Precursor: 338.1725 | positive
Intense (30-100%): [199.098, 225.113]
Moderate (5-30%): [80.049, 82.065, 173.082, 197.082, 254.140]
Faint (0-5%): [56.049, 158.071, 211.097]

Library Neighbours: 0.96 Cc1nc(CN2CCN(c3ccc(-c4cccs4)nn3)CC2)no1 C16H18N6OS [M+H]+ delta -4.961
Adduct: [M+H]+
Neutral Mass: 337.1651
Formula: C17H19N7O
Precursor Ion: C17H20N7O+
Fragments: 254.140 C14H16N5+, 225.113 C13H13N4+, 199.098 C11H11N4+, 197.082 C11H9N4+, 173.082 C9H9N4+, 82.065 C5H8N+, 80.049 C5H6N+
Rdbe: 12
Smiles: Cc1noc(CN2CCN(c3ccc(-c4ccccn4)nn3)CC2)n1
Instrument: Orbitrap ID-X
Collision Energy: NCE 45
